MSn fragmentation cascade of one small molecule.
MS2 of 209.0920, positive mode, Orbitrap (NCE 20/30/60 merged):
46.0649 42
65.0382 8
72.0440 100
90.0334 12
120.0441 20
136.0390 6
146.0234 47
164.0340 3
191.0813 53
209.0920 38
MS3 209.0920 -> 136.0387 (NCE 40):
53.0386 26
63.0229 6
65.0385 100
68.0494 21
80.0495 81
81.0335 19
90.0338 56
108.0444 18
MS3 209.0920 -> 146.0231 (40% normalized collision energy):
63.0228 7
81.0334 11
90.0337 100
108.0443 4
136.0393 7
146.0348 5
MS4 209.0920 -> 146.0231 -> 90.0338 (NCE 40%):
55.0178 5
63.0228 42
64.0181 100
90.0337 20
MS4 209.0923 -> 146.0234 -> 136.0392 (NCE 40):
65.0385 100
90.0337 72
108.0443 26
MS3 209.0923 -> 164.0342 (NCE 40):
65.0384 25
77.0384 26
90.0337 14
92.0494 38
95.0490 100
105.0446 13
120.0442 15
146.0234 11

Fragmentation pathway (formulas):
C10H13N2O3+ -(C3H7NO)-> C7H6NO2+
C10H13N2O3+ -(C2H9NO)-> C8H4NO2+ -(C2O2)-> C6H4N+
C10H13N2O3+ -(C2H7N)-> C8H6NO3+
{"adduct": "[M+H]+", "formula": "C10H12N2O3", "name": "3-[(dimethylcarbamoyl)amino]benzoic acid", "smiles": "CN(C)C(=O)Nc1cccc(C(=O)O)c1"}
